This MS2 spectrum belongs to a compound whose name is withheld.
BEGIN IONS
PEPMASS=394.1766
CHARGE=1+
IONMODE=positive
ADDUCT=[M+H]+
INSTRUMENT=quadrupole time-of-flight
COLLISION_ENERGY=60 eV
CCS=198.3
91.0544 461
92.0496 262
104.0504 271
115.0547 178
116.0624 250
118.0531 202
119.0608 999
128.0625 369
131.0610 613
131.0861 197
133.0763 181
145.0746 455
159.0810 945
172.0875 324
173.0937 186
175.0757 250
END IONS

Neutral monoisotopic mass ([M+H]+): 394.1766 - 1.0073 = 393.1693 Da
Formula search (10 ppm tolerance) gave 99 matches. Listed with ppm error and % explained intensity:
C22H23N3O4 +1.2 ppm, 100%
C19H24FN3O5 -1.7 ppm, 100%
C12H21F2N9O4 +2.2 ppm, 100%
Rather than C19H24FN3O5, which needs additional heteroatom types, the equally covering C22H23N3O4 is selected (+1.2 ppm, RDBE 13).
Consistent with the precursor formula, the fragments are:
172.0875 C10H10N3+, loss of C12H14O4
159.0810 C11H11O+, loss of C11H13N3O3
131.0610 C8H7N2+, loss of C14H17NO4
128.0625 C10H8+, loss of C12H16N3O4
119.0608 C7H7N2+, loss of C15H17NO4
Annotated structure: 7,8-dimethyl-4-{[4-(2-nitrophenyl)piperazin-1-yl]methyl}-2H-chromen-2-one (C22H23N3O4), Cc1ccc2c(CN3CCN(c4ccccc4[N+](=O)[O-])CC3)cc(=O)oc2c1C
